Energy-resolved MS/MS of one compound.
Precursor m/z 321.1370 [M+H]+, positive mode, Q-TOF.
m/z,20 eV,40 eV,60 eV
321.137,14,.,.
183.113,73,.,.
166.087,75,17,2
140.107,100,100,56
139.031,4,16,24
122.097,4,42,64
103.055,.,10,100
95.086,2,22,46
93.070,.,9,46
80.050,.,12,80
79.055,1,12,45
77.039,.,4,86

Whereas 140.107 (C8H14NO+) is the most intense fragment under gentle conditions, 103.055 (C8H7+) prevails under harsh ones.
Which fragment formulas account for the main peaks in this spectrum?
183.113 C9H15N2O2+; 166.087 C9H12NO2+; 140.107 C8H14NO+; 139.031 C8H8Cl+; 122.097 C8H12N+; 103.055 C8H7+; 95.086 C7H11+; 93.070 C7H9+
Which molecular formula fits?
C17H21ClN2O2
What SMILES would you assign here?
CC(NC(=O)N1CC2C3CCC(O3)C2C1)c1cccc(Cl)c1
